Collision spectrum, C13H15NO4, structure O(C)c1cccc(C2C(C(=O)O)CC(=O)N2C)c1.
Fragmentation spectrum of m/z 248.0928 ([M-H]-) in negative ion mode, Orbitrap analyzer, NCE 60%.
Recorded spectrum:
ProductMz:
117.070,131.050,132.057,146.024,147.081
I(rel):
3,20,100,5,14
